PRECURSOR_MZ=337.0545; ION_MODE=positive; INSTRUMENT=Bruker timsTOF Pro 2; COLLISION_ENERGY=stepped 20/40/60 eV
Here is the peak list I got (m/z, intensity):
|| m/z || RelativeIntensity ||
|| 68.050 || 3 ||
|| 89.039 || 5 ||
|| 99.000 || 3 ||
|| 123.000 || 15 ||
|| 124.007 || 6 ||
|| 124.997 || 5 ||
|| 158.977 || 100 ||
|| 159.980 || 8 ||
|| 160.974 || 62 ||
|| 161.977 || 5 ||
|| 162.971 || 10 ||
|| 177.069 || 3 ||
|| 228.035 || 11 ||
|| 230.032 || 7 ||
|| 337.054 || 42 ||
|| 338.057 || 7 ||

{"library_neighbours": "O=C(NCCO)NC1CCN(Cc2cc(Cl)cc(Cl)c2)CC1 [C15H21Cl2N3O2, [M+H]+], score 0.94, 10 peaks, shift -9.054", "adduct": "[M+H]+", "neutral_mass": "336.0466", "candidate_formulas": "C9H19ClFN2O4PS (-1.0 ppm), C13H18Cl2N2O2S (+1.8 ppm), C10H18ClFO7S (+7.9 ppm); 118 CHNOPSFCl formulas within 10 ppm", "formula": "C13H18Cl2N2O2S", "smiles": "CCNS(=O)(=O)C1CCN(Cc2cccc(Cl)c2Cl)C1"}
